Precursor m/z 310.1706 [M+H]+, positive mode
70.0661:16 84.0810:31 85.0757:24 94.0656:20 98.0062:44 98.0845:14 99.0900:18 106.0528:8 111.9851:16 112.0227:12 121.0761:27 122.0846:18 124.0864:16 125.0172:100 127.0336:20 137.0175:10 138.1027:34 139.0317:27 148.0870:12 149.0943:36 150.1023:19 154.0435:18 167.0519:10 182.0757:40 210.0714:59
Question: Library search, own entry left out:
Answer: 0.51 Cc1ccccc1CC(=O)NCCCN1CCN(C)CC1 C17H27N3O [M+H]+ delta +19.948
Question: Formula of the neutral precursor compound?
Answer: C14H23N5OS
Question: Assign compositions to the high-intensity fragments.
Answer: 210.0714 C9H12N3OS+; 182.0757 C8H12N3S+; 139.0317 C6H7N2S+; 127.0336 C5H7N2S+; 125.0172 C5H5N2S+; 94.0656 C6H8N+; 85.0757 C4H9N2+; 84.0810 C5H10N+
Question: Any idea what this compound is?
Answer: 2-(4-methylpiperazin-1-yl)-N-(piperidin-3-yl)-1,3-thiazole-5-carboxamide
Question: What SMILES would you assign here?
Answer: CN1CCN(c2ncc(C(=O)NC3CCCNC3)s2)CC1
Question: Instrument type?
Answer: Bruker timsTOF Pro 2
Question: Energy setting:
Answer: 60 eV
Question: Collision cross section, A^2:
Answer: 181.0
